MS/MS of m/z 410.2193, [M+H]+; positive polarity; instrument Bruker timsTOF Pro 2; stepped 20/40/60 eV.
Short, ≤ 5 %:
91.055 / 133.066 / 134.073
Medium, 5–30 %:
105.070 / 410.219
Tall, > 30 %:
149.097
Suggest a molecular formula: C22H27N5O3
Can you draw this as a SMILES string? COc1c(C)cc(CN2CCC(OC)(c3nc(-c4cnccn4)no3)CC2)cc1C
